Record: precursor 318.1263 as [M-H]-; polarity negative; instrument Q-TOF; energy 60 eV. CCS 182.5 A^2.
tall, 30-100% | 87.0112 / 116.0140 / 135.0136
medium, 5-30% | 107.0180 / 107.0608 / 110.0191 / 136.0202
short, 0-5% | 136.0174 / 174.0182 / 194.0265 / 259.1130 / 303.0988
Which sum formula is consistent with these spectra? C16H18FN3O3
Groups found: ester; amide; methoxy; benzene ring; pyrazole; aryl fluoride
Structure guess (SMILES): c1(F)cc(NC(=O)c2cc(C(C)C)nn2C)ccc1C(=O)OC
